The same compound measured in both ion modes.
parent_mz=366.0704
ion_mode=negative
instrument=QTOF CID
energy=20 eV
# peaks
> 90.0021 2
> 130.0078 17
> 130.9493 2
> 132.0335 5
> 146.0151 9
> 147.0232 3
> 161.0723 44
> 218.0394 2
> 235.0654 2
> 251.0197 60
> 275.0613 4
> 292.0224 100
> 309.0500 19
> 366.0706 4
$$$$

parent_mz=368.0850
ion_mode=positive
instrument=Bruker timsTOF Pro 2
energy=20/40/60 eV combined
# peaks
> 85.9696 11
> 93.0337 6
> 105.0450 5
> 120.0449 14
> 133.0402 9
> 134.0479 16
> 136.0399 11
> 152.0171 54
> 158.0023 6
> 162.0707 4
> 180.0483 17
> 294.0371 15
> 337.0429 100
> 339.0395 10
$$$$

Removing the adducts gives 367.0777 from 366.0704 as [M-H]-; 367.0777 from 368.0850 as [M+H]+.
FORMULA	C14H17N5O3S2
FRAGMENTS	from the [M-H]- precursor, 309.0500 C12H13N4O2S2-, 292.0224 C12H10N3O2S2-
SMILES	CCOc1ccccc1Nc1nnc(SCC(=O)NC(=O)NC)s1
